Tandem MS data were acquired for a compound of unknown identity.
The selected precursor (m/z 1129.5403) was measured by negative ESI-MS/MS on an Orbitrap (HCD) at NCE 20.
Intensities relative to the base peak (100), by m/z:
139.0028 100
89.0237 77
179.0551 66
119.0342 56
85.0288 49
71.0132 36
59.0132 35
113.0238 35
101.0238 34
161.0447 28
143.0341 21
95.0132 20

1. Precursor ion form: [M-H]-
2. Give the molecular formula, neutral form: C55H86O24
3. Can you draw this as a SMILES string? C1(O)CC2(C)C(=CCC3C4(C)CCC(OC5OC(C(=O)O)C(OC6OC(CO)C(O)C(O)C6O)C(O)C5OC5OC(CO)C(O)C(O)C5O)C(C)(CO)C4CCC32C)C2CC(C)(C)C(OC(=O)C(C)=CC)C(O)C12COC(C)=O
4. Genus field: Aesculus
